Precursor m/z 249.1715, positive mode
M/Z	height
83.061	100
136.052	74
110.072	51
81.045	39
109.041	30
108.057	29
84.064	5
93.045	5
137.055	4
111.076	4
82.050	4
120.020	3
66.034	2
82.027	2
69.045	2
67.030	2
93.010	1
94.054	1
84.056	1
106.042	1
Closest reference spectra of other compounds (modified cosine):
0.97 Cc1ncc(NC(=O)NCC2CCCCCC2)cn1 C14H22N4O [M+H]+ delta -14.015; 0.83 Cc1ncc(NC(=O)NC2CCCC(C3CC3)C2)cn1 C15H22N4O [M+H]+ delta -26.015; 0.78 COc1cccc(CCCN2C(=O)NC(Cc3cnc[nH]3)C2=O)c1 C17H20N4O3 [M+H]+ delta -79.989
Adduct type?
[M+H]+
Molecular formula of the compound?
C13H20N4O
Q: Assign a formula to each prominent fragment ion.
136.052 C6H6N3O+, 110.072 C5H8N3+, 108.057 C5H6N3+, 83.061 C4H7N2+, 81.045 C4H5N2+
Elucidated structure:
Cc1ncc(NC(=O)NC(C)(C)C2CCC2)cn1
MS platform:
Bruker timsTOF Pro 2
CE:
60 eV
Collision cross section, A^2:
167.5
